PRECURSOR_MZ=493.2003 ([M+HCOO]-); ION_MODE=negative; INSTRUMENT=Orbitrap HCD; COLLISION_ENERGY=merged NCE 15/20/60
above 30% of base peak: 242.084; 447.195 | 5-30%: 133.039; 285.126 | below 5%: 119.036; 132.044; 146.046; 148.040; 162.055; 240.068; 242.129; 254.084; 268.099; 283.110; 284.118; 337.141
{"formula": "C24H25FN6O2", "smiles": "c1cc(CNc2ncnc3c2cnn3CCNC(=O)c2ccc(OC(C)C)cc2)ccc1F"}
